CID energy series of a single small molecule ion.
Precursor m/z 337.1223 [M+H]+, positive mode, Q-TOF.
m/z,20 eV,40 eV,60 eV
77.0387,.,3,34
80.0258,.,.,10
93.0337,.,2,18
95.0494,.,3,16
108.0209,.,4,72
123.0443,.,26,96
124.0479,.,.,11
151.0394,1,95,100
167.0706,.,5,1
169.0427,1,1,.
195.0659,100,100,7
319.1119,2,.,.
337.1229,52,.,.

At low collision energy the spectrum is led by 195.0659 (C10H11O4+); at high energy, 151.0394 (C8H7O3+) takes over.
Formula	C16H20N2O4S
Smiles	CCc1nc(NC(=O)c2ccc(OC)c(OCCO)c2)sc1C
Name	N-(4-ethyl-5-methyl-1,3-thiazol-2-yl)-3-(2-hydroxyethoxy)-4-methoxybenzamide
